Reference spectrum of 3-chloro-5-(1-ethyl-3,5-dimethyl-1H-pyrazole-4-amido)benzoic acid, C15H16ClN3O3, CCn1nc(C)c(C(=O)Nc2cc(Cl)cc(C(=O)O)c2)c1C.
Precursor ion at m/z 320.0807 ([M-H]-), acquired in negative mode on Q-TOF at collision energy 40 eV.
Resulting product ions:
90.034: 19 "C6H4N-",
95.062: 7 "C5H7N2-",
105.070: 6,
121.069: 15,
123.091: 8 "C7H11N2-",
169.032: 45,
240.113: 100 "C14H14N3O-"
CCS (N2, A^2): 176.8
